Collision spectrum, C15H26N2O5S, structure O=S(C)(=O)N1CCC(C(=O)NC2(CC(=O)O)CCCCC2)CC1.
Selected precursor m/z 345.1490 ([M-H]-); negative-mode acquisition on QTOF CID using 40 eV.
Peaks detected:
big peaks (over 30%): 93.997 [CH4NO2S-], 156.103 [C8H14NO2-], 162.060 [C6H12NO2S-], 205.066
mid-size peaks (5 to 30%): 78.973 [HNO2S-], 78.986 [CH3O2S-], 345.150 [C15H25N2O5S-]
small peaks (up to 5%): 78.989, 127.089 [C6H11N2O-], 267.171 [C14H23N2O3-]
